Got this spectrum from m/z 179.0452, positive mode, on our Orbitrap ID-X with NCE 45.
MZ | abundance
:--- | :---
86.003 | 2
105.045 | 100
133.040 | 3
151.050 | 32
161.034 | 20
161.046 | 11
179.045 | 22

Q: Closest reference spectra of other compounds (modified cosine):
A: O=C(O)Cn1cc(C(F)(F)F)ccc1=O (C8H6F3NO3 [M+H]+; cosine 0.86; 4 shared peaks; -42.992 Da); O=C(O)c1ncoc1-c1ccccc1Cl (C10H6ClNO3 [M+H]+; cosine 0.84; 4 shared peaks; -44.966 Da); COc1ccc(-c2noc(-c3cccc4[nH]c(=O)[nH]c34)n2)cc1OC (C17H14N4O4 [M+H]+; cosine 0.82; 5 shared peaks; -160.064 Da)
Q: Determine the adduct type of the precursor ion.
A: [M+H]+
Q: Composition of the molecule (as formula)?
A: C8H6N2O3
Q: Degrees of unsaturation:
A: 7
Q: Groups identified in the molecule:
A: carboxylic acid; benzene ring; imidazole
Q: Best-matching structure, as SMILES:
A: O=C(O)c1cccc2[nH]c(=O)[nH]c12
